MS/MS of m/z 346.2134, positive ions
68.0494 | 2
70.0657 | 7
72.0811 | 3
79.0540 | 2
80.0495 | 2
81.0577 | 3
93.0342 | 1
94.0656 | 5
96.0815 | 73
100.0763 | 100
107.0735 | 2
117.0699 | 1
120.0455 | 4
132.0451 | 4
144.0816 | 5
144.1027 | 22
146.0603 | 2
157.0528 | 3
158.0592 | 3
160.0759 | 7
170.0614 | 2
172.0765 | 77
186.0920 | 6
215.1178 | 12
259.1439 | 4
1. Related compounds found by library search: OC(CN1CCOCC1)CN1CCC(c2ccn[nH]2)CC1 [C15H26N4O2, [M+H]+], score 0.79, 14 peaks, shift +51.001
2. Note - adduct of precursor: [M+H]+
3. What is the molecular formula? C19H27N3O3
4. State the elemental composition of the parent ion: C19H28N3O3+
5. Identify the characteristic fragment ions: 100.0763 = methylene-morpholinium
6. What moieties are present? alcohol, tertiary amine, benzene ring, piperidine, morpholine
7. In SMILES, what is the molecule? OC(CN1CCOCC1)CN1CCC(c2nc3ccccc3o2)CC1
8. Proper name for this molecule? 1-[4-(1,3-benzoxazol-2-yl)piperidin-1-yl]-3-(morpholin-4-yl)propan-2-ol
9. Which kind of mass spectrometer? Bruker timsTOF Pro 2
10. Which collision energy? 60 eV
11. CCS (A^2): 186.0
